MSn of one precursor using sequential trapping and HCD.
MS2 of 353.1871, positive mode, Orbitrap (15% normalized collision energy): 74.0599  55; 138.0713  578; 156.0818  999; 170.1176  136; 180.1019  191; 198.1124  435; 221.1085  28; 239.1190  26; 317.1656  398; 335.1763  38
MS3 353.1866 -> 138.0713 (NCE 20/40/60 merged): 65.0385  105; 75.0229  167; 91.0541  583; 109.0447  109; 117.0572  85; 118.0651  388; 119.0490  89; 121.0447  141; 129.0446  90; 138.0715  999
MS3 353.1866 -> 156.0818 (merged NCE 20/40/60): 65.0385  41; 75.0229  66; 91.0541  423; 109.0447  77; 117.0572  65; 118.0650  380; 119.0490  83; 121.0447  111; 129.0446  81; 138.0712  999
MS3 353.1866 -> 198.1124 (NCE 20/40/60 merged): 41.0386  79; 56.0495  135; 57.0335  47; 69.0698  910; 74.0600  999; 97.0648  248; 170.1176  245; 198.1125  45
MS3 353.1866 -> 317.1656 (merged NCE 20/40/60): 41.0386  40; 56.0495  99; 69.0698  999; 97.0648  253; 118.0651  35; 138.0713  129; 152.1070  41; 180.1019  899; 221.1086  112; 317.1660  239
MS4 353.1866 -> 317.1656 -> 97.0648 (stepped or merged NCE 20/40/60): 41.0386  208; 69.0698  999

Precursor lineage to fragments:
C18H26FN2O4+ -(C10H17NO4)-> C8H9FN+
C18H26FN2O4+ -(C10H15NO3)-> C8H11FNO+
C18H26FN2O4+ -(C8H10FNO)-> C10H16NO3+
C18H26FN2O4+ -(H4O2)-> C18H22FN2O2+ -(C12H13FN2O)-> C6H9O+
Adduct: [M+H]+
Formula: C18H25FN2O4
Smiles: CC(O)C(NC(=O)C1CCCC1)C(=O)NCC(O)c1ccccc1F
